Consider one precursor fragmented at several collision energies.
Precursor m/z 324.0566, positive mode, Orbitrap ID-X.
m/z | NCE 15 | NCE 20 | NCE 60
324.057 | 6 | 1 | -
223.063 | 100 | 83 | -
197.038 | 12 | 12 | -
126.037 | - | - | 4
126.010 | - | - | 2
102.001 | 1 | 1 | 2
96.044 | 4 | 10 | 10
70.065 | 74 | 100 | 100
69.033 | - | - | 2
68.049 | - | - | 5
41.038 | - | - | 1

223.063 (C11H12ClN2O+) is most intense at low collision energy but is overtaken by 70.065 (C4H8N+) at high collision energy.
State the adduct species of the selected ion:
[M+H]+
Propose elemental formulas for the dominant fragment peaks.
223.063 C11H12ClN2O+, 197.038 C8H9N2O2S+, 96.044 C5H6NO+, 70.065 C4H8N+
Formula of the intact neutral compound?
C14H14ClN3O2S
Structural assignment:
N1(C(=O)Nc2ccccc2Cl)CCC(Oc2nccs2)C1
